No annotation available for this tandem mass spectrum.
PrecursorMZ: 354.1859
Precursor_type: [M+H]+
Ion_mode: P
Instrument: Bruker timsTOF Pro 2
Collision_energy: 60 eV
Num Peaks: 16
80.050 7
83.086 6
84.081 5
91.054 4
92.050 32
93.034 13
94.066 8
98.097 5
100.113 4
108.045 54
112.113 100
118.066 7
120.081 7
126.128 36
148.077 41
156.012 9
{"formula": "C17H27N3O3S", "name": "N-(4-{[2-(3-methylpiperidin-1-yl)ethyl]sulfamoyl}phenyl)propanamide", "smiles": "CCC(=O)Nc1ccc(S(=O)(=O)NCCN2CCCC(C)C2)cc1"}
